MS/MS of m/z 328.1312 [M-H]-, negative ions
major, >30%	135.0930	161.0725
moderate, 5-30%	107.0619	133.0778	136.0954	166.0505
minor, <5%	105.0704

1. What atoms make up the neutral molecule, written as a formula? C17H19N3O4
2. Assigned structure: O=C(O)C1c2ccoc2CCN1C(=O)Cc1n[nH]c2c1CCCC2
3. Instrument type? Bruker timsTOF Pro 2
4. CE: 40 eV
5. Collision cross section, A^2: 180.6
